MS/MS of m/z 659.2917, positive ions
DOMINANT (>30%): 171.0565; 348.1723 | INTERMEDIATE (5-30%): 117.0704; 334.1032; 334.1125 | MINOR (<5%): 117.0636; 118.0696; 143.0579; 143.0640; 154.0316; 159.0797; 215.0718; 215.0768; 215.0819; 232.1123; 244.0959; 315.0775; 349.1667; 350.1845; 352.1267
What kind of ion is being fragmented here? [2M+H]+
Neutral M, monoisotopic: 329.1427
Composition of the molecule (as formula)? C19H20FNO3
Formula, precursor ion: C38H41F2N2O6+
Molecular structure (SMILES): COc1ccc(CC(=O)N2CCCc3ccc(F)cc32)cc1OC
Instrument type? Bruker timsTOF Pro 2
Collision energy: 20/40/60 eV combined
CCS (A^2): 257.2
